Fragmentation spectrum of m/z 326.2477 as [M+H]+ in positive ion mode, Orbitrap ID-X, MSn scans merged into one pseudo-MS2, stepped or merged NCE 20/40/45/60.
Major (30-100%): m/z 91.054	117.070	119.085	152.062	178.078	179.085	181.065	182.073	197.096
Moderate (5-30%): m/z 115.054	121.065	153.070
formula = C22H31NO
smiles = Cc1ccc(O)c(C(CCN(C(C)C)C(C)C)c2ccccc2)c1
name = tolterodine
